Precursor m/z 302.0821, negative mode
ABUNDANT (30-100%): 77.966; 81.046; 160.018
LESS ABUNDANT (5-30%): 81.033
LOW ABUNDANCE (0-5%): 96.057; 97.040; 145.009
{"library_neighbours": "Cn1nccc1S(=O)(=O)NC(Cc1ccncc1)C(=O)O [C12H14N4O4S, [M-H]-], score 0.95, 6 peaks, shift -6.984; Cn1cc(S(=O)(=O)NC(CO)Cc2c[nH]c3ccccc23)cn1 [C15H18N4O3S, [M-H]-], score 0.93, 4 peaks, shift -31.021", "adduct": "[M-H]-", "neutral_mass": "303.0889", "candidate_formulas": "C11H17N3O5S (+1.6 ppm), C9H20ClFN3O3P (-7.0 ppm), C11H17F4NO2S (-7.4 ppm); 54 CHNOPSFCl formulas within 10 ppm", "formula": "C11H17N3O5S", "smiles": "Cn1nccc1S(=O)(=O)NC(C(=O)O)C1CCOCC1", "name": "2-(1-methyl-1H-pyrazole-5-sulfonamido)-2-(oxan-4-yl)acetic acid", "instrument": "Bruker timsTOF Pro 2", "collision_energy": "60 eV", "ccs": "162.1"}
